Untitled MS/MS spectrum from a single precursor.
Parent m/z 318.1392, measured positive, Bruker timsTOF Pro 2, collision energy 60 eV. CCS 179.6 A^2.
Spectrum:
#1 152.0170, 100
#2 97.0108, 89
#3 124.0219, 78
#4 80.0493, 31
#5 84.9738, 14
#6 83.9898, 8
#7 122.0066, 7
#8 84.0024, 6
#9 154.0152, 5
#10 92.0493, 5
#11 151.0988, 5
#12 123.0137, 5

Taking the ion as [M+H]+, the neutral mass is 318.1392 - 1.0073 = 317.1319 Da.
Of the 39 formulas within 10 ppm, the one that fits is C15H19N5OS (+2.8 ppm, RDBE 9).
How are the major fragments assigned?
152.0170 C7H6NOS+, loss of C8H14N4
151.0988 C7H11N4+, loss of C8H9NOS
124.0219 C6H6NS+, loss of C9H14N4O
123.0137 C6H5NS+, loss of C9H15N4O
122.0066 C6H4NS+, loss of C9H16N4O
83.9898 C3H2NS+, loss of C12H18N4O
Annotated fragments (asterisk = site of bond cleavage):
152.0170 *C(=O)c1csc(C2CC2)n1
124.0219 *c1csc(C2CC2)n1
123.0137 *c1csc(C2CC2)n1
122.0066 *c1csc(C2CC2)n1
Correct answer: CC(C)c1nnc2n1CCN(C(=O)c1csc(C3CC3)n1)C2 with formula C15H19N5OS
